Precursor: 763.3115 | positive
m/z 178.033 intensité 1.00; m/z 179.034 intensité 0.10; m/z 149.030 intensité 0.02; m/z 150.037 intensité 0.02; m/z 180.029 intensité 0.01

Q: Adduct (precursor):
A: [2M+H]+
Q: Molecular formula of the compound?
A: C21H23N3O2S
Q: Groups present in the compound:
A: amide, tertiary amine, benzene ring, piperazine, thiazole
Q: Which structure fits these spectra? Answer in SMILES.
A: Cn1c(=O)sc2cc(CN3CCN(C(=O)Cc4ccccc4)CC3)ccc21
Q: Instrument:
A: Bruker timsTOF Pro 2
Q: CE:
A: 60 eV
Q: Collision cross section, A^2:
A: 265.1
